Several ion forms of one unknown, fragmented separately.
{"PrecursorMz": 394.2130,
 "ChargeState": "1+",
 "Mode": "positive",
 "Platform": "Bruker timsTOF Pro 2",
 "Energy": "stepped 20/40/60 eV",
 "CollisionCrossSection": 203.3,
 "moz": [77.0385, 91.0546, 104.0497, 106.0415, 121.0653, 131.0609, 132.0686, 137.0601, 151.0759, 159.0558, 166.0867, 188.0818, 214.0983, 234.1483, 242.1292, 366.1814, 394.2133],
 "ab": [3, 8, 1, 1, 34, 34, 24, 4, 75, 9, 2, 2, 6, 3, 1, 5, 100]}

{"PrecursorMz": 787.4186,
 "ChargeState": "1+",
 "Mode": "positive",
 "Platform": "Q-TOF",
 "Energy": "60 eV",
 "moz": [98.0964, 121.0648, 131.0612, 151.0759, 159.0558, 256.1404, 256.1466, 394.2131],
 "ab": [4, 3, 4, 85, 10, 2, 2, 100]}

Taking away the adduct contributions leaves 393.2057 from 394.2130 as [M+H]+; 393.2057 from 787.4186 as [2M+H]+.
Write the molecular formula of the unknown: C23H27N3O3
Major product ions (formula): from the [M+H]+ precursor, 159.0558 C9H7N2O+, 151.0759 C9H11O2+, 132.0686 C8H8N2+, 131.0609 C8H7N2+, 121.0653 C8H9O+
Give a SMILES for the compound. COc1ccc(CN(CC2CCC2)C(=O)Cc2c[nH]c3ncccc23)c(OC)c1
Name: N-(cyclobutylmethyl)-N-[(2,4-dimethoxyphenyl)methyl]-2-{1H-pyrrolo[2,3-b]pyridin-3-yl}acetamide
